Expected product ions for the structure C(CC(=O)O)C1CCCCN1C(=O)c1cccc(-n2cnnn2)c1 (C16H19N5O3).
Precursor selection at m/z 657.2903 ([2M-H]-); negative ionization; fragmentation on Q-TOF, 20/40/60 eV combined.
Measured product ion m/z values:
Mass	Rel. Int. [%]	assignment
328.1424	90	C16H18N5O3-
300.1356	100
256.1460	9
238.1342	6
117.0460	2
Collision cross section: 240.6
